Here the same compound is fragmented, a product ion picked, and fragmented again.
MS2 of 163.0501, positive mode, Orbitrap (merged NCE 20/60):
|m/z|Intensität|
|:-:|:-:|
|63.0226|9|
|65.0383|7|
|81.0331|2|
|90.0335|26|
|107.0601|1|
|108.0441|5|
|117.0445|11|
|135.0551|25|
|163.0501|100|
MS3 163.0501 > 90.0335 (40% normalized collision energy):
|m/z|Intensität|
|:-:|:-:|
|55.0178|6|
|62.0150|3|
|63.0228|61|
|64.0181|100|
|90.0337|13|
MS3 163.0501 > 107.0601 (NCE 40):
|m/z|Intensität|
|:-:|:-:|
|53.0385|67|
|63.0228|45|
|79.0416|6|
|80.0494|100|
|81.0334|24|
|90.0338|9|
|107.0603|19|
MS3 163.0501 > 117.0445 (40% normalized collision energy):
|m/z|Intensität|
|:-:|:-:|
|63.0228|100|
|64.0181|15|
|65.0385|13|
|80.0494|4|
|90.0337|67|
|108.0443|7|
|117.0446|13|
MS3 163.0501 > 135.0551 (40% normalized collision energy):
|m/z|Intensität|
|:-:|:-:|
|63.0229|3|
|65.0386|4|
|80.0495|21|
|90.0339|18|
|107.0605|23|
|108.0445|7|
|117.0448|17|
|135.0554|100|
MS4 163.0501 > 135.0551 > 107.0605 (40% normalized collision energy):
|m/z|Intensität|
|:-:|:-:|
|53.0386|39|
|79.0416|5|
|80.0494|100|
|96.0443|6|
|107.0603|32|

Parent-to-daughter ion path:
C8H7N2O2+ -(C2O2)-> C6H7N2+
C8H7N2O2+ -(CH2O2)-> C7H5N2+
C8H7N2O2+ -(CO)-> C7H7N2O+ -(CO)-> C6H7N2+
Question: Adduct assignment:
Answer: [M+H]+
Question: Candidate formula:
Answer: C8H6N2O2
Question: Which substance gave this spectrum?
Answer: imidazo[1,2-a]pyridine-8-carboxylic acid
Question: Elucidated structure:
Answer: O=C(O)c1cccn2ccnc12
